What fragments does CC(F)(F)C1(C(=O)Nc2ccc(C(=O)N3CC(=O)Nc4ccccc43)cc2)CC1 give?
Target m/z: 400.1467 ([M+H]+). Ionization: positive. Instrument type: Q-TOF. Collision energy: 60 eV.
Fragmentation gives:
(65.0381 46)(C5H5+) (85.0446 295)(C5H6F+) (90.0338 130)(C6H4N+) (113.0396 138)(C6H6FO+) (118.0291 103)(C7H4NO+) (119.0606 118)(C7H7N2+) (120.0443 43)(C7H6NO+) (121.0286 126) (146.0240 999)(C8H4NO2+) (147.0560 51)
(156.0809 110) (164.0515 187) (184.0762 159)(C12H10NO+) (204.0816 58)(C12H11FNO+) (212.0707 82)(C13H10NO2+) (232.0773 159)(C13H11FNO2+)
Collision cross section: 199.6
